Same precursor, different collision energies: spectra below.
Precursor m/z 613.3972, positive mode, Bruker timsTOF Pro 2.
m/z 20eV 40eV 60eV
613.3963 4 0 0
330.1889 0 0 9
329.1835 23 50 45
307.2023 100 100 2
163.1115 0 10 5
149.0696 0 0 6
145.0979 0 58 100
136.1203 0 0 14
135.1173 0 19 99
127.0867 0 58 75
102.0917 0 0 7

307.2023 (C17H27N2O3+) is most intense at low collision energy but is overtaken by 145.0979 (C6H13N2O2+) at high collision energy.
{"adduct": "[2M+H]+", "fragments": "307.2023 C17H27N2O3+, 145.0979 C6H13N2O2+, 135.1173 C10H15+, 127.0867 C6H11N2O+", "formula": "C17H26N2O3", "smiles": "NC(=O)N1CCCC1COC(=O)C1C2CC3CC(C2)CC1C3", "name": "(1-carbamoylpyrrolidin-2-yl)methyl adamantane-2-carboxylate"}
